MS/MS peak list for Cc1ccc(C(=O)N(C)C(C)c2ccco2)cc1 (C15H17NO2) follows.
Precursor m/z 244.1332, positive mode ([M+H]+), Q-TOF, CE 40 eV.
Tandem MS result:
# M/Z|relative abundance
95.050|100
119.049|56
91.054|39
67.054|11
65.039|5
93.071|5
150.091|3
